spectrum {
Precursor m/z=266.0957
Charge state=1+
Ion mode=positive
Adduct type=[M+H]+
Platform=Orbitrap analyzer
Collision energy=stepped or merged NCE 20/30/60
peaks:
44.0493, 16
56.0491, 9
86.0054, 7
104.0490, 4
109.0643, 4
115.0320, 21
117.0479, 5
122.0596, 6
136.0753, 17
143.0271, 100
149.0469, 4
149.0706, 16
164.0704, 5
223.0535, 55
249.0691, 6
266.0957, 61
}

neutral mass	265.0885
neutral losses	H3N (ammonia) to 249.0691
formula	C12H15N3O2S
groups	amide, methoxy, thioether, benzene ring
smiles	c1cc(OC)ccc1NC(=O)CSC1=NCCN1
name	2-(4,5-dihydro-1H-imidazol-2-ylsulfanyl)-N-(4-methoxyphenyl)acetamide
